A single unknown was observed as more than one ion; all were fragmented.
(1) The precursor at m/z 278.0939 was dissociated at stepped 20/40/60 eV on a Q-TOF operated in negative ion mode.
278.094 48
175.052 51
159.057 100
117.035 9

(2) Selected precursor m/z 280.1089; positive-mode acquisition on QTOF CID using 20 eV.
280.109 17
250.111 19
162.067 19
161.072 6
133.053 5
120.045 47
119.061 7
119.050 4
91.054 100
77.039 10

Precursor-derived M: 279.1012 from 278.0939 as [M-H]-, 279.1016 from 280.1089 as [M+H]+.
{"formula": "C16H13N3O2", "fragments": "from the [M-H]- precursor, 117.035 C8H5O-", "smiles": "O=C(Cc1ccccc1)Nc1nonc1-c1ccccc1", "name": "2-phenyl-N-(4-phenyl-1,2,5-oxadiazol-3-yl)acetamide"}
